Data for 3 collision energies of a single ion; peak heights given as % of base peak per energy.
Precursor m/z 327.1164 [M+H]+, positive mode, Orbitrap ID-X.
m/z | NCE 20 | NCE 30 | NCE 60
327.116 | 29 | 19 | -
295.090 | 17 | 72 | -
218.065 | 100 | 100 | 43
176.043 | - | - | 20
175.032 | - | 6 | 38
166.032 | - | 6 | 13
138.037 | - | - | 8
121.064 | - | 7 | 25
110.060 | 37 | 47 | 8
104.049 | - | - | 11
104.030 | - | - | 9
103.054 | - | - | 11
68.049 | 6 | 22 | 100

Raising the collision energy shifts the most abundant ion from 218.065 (C7H7F3N5+) to 68.049 (C4H6N+).
Suggest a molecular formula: C13H13F3N6O
SMILES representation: Cc1noc(C)c1CN(C)c1cc(C(F)(F)F)nc2ncnn12
